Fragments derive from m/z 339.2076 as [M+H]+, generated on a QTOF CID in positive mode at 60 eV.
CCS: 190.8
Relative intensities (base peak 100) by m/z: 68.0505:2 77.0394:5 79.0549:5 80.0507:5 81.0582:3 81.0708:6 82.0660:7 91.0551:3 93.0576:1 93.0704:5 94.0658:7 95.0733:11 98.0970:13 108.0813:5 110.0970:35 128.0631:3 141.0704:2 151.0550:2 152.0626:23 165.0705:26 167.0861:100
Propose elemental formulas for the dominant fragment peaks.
167.0861 C13H11+, 165.0705 C13H9+, 110.0970 C7H12N+
Name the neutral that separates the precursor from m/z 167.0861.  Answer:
C8H16N2O2
MolecularFormula:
C21H26N2O2
Functional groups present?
amide; alcohol; secondary amine; benzene ring; piperidine
SMILES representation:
CC(NC(=O)Cc1ccc(-c2ccccc2)cc1)C1(O)CCNCC1
